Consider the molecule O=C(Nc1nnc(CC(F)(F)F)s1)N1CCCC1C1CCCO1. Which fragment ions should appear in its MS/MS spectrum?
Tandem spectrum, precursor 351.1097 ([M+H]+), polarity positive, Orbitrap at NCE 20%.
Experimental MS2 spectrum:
{"peaks": [[140.107, 8, "C8H14NO+"], [142.123, 100, "C8H16NO+"], [168.102, 10, "C9H14NO2+"], [209.995, 2, "C5H3F3N3OS+"], [351.109, 3, "C13H18F3N4O2S+"]]}
